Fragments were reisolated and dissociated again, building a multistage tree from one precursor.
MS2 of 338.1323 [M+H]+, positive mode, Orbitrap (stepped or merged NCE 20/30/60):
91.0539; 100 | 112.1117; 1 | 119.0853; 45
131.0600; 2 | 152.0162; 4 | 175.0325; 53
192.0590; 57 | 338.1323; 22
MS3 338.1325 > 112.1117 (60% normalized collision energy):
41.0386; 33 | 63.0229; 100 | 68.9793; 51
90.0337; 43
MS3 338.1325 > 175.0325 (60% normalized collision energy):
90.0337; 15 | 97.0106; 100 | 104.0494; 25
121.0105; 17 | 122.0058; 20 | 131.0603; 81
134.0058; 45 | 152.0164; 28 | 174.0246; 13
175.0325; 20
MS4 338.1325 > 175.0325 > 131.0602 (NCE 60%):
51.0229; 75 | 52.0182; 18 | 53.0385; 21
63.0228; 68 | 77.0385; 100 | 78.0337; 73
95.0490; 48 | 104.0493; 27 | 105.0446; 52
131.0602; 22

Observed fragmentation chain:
C19H20N3OS+ -(C10H13NO)-> C9H7N2S+ -(CS)-> C8H7N2+
Which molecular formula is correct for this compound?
C19H19N3OS
Output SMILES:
CCC(C(=O)NCc1nccnc1-c1cccs1)c1ccccc1
